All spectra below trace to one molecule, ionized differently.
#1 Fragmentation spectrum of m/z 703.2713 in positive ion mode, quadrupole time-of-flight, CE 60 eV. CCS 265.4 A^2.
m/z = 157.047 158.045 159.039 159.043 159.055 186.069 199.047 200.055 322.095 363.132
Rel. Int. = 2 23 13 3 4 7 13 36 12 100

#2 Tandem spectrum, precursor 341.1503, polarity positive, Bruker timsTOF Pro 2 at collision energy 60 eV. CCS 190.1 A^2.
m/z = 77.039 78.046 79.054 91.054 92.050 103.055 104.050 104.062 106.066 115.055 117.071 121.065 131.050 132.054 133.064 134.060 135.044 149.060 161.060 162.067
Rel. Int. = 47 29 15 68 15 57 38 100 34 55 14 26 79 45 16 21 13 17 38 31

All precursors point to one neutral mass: 340.1410 from 703.2713 as [2M+Na]+; 340.1430 from 341.1503 as [M+H]+.
1. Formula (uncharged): C19H20N2O4
2. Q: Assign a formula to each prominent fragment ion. from the [M+H]+ precursor, 131.050 C9H7O+, 115.055 C9H7+, 104.062 C8H8+, 103.055 C8H7+, 91.054 C7H7+
3. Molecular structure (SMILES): C=CCc1ccc(OCC(=O)Nc2cccc(C(N)=O)c2)c(OC)c1
4. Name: 3-{2-[2-methoxy-4-(prop-2-en-1-yl)phenoxy]acetamido}benzamide
